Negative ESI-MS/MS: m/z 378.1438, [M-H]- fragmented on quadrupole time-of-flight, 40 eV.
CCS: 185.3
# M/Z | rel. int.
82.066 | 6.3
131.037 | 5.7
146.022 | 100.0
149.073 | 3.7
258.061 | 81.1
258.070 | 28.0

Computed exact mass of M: 379.1508. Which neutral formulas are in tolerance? C19H20F3N3O2 (+0.8 ppm), C13H22F5N3O4 (-5.2 ppm), C11H21F4N5O5 (+8.4 ppm); 92 CHNOPSFCl formulas within 10 ppm. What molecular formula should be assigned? C19H20F3N3O2. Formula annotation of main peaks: 258.061 C14H8F2N2O-, 146.022 C6H3F3N-, 131.037 C8H5NO-, 82.066 C5H8N-. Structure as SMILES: O=C(c1ccccc1NCc1cccnc1C(F)(F)F)N1CCCC1CO.
